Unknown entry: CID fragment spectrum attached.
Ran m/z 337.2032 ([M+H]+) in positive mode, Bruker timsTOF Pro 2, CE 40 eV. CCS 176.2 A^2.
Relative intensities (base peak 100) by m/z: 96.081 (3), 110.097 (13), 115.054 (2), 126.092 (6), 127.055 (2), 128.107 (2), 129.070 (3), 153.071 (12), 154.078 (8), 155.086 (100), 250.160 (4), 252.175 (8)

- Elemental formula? C20H24N4O
- Molecular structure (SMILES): OC1(Cn2ccnn2)CCCN(CCc2ccc3ccccc3c2)C1
